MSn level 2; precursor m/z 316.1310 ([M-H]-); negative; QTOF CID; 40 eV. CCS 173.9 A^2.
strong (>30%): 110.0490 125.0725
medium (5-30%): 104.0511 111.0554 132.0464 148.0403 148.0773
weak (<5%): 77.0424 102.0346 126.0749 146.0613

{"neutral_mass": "317.1376", "formula": "C16H19N3O4", "name": "3-({2-[(1,3,5-trimethyl-1H-pyrazol-4-yl)oxy]acetamido}methyl)benzoic acid", "smiles": "Cc1nn(C)c(C)c1OCC(=O)NCc1cccc(C(=O)O)c1"}
